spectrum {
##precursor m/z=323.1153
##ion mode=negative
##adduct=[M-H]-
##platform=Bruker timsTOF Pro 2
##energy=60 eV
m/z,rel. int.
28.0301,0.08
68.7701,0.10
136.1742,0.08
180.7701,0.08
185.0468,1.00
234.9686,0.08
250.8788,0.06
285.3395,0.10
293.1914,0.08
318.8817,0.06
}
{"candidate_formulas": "C9H18ClFN8O2 (+0.2 ppm), C17H16N4O3 (+1.0 ppm), C10H22ClN6O2P (-1.4 ppm), C14H22F2O4S (+5.8 ppm), C12H22F2N4S2 (-8.7 ppm); 51 CHNOPSFCl formulas within 10 ppm", "formula": "C17H16N4O3", "fragments": "185.0468 C9H5N4O-", "name": "3,5-dimethoxy-N-[3-(4H-1,2,4-triazol-3-yl)phenyl]benzamide", "smiles": "COc1cc(OC)cc(C(=O)Nc2cccc(-c3nnc[nH]3)c2)c1"}
